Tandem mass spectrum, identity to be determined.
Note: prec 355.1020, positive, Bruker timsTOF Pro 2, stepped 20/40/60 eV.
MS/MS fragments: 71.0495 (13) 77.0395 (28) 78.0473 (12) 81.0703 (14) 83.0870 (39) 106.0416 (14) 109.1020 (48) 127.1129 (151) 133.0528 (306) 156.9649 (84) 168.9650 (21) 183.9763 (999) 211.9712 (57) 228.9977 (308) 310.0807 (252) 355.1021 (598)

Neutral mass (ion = [M+H]+): 355.1020 - 1.0073 = 354.0947 Da.
The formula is C16H23BrN2O2 (+1.2 ppm, RDBE 6).
Product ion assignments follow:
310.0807 C15H21BrNO+, loss of formamide (or NH3 + CO) (CH3NO)
228.9977 C8H10BrN2O+, loss of C8H14O
211.9712 C8H7BrNO+, loss of C8H17NO
183.9763 C7H7BrN+, loss of C9H17NO2
156.9649 C6H6Br+, loss of C10H18N2O2
133.0528 C8H7NO+, loss of C8H17BrNO
127.1129 C8H15O+, loss of C8H9BrN2O
109.1020 C8H13+, loss of C8H11BrN2O2
83.0870 C6H11+, loss of C10H13BrN2O2
These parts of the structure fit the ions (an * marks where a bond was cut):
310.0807 *C(NC(C)CC1CCOCC1)c1cccc(Br)c1
228.9977 *NC(C(N)=O)c1cccc(Br)c1
211.9712 *C(C(N)=O)c1cccc(Br)c1
183.9763 *NC(*)c1cccc(Br)c1
Conclusion: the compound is CC(CC1CCOCC1)NC(C(N)=O)c1cccc(Br)c1, formula C16H23BrN2O2.
